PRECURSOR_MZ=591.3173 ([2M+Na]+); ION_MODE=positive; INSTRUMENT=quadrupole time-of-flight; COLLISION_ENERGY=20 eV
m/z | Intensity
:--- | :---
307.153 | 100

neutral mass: 284.1637
formula: C16H20N4O
